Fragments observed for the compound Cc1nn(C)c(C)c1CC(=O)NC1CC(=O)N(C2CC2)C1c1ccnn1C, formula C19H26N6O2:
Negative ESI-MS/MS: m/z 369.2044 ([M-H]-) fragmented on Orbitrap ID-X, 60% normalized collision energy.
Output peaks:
41.9981:100 44.9978:6 81.0452:8 146.0351:8 146.0721:6 160.0508:8 161.0587:24 167.0816:8 187.0741:9 202.0987:5 242.0122:6
